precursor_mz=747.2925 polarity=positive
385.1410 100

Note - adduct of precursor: [2M+Na]+. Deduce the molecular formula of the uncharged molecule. C18H23ClN4O2. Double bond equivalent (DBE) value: 9. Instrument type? Bruker timsTOF Pro 2. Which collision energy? 20/40/60 eV combined. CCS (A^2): 269.7.
